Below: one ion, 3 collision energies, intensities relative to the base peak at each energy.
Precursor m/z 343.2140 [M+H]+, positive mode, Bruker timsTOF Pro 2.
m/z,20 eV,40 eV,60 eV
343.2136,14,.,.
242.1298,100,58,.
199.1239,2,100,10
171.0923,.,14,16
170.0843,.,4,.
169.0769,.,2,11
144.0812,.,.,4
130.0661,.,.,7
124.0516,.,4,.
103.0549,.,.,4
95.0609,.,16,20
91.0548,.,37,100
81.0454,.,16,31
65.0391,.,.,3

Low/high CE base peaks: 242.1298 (C14H16N3O+) / 91.0548 (C7H7+).
{"formula": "C19H26N4O2", "smiles": "CC1CN(C(=O)NCc2nccn2CCCc2ccccc2)CCO1", "name": "2-methyl-N-{[1-(3-phenylpropyl)-1H-imidazol-2-yl]methyl}morpholine-4-carboxamide"}
